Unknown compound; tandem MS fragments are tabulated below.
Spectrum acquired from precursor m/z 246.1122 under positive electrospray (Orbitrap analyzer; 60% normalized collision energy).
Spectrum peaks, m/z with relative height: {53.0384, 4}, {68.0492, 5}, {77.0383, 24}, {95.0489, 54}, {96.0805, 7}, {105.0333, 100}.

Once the [M+H]+ adduct is accounted for, M = 246.1122 - 1.0073 = 245.1049 Da.
Of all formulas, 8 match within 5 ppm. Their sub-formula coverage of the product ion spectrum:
C14H15NO3 -1.1 ppm, 100%
C8H16N5O2P +3.1 ppm, 100%
C7H15N7OS -3.9 ppm, 100%
Tied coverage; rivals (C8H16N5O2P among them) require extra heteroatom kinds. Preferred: C14H15NO3, -1.1 ppm, RDBE 8.
Subformula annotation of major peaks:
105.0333 C7H5O+, loss of C7H11NO2; benzoyl
96.0805 C6H10N+, loss of C8H6O3
95.0489 C6H7O+, loss of C8H9NO2
77.0383 C6H5+, loss of C8H11NO3; phenyl
68.0492 C4H6N+, loss of C10H10O3
53.0384 C4H5+, loss of C10H11NO3
For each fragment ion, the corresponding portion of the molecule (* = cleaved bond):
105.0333 *C(=O)c1ccccc1
96.0805 *C1C2CCC(C2)N1*
77.0383 *c1ccccc1
Conclusion: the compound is OC(=O)C1C2CCC(C2)N1C(=O)c1ccccc1, formula C14H15NO3.
